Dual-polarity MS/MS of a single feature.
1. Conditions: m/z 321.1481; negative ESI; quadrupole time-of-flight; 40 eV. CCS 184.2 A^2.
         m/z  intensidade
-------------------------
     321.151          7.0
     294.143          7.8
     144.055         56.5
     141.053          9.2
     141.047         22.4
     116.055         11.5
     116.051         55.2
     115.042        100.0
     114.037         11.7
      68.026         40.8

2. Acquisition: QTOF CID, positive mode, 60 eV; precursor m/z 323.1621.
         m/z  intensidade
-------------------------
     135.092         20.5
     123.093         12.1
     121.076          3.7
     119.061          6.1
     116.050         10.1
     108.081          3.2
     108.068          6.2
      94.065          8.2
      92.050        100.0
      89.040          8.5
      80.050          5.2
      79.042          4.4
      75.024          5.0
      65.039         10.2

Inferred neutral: 322.1554 from 321.1481 as [M-H]-; 322.1548 from 323.1621 as [M+H]+
formula: C17H18N6O
fragments: from the [M-H]- precursor, 116.051 C8H6N-; 115.042 C8H5N-; 114.037 C8H4N-; 68.026 C2H2N3-
smiles: CN(C)c1ncccc1CNC(=O)c1cccc(-n2ccnn2)c1
